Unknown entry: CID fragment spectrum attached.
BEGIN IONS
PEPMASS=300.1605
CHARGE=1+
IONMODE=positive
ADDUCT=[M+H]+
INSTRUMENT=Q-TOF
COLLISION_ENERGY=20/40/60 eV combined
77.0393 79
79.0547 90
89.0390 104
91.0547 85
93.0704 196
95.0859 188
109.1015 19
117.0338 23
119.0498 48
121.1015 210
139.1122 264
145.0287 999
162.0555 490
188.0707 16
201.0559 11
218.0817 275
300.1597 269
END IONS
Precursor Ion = C18H22NO3+
Fragments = 218.0817 C12H12NO3+; 162.0555 C9H8NO2+; 145.0287 C9H5O2+
Formula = C18H21NO3
Rdbe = 9
Smiles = O=C(NC1CCOC2(CCCC2)C1)c1coc2ccccc12
Name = N-{6-oxaspiro[4.5]decan-9-yl}-1-benzofuran-3-carboxamide
